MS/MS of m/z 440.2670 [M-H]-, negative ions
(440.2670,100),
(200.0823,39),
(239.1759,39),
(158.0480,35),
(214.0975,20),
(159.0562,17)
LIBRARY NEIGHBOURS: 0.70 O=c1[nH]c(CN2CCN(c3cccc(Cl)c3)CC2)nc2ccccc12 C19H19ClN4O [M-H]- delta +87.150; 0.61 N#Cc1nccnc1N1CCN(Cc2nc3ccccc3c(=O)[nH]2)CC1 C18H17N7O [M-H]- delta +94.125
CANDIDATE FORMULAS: C16H37ClFN9O2 (0.0 ppm), C24H35N5O3 (+0.6 ppm), C22H37F2N5S (+1.1 ppm); 30 CHNOPSFCl formulas within 5 ppm
FORMULA: C24H35N5O3
FRAGMENTS: 239.1759 C13H23N2O2-, 214.0975 C12H12N3O-, 200.0823 C11H10N3O-, 159.0562 C9H7N2O-
SMILES: CC(C)CN(C(=O)C1CN(Cc2nc3ccccc3c(=O)[nH]2)CCO1)C1CCN(C)CC1
INSTRUMENT: Orbitrap ID-X
COLLISION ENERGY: stepped or merged NCE 20/45/60
